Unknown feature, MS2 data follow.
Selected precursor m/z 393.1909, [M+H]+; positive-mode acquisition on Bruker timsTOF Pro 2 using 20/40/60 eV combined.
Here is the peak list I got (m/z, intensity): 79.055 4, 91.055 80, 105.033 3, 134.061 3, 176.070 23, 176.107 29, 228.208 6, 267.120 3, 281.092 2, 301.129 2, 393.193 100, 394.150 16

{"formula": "C22H24N4O3", "smiles": "C(C)(=O)NCc1ccc(-c2nc(C3CN(Cc4ccccc4)CCO3)no2)cc1"}
